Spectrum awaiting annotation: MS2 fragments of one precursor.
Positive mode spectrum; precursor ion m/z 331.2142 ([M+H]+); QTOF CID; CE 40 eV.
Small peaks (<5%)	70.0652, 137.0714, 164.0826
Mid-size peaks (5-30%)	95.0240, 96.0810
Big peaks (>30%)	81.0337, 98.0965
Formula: C18H26N4O2
Smiles: CC(C)n1nccc1C(=O)N(Cc1ccco1)C1CCN(C)CC1
